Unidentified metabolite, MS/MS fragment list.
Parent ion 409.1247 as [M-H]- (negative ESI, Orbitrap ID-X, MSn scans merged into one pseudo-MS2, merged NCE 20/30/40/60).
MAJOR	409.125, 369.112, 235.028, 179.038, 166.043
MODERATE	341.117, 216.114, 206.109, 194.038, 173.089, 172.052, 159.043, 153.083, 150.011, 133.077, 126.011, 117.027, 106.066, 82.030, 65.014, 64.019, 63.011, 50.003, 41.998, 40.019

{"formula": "C19H21ClF2N4O2", "smiles": "c1cc(N2CCC(NC(=O)c3cnn(CC(C)C)c3C(F)F)C2=O)ccc1Cl"}
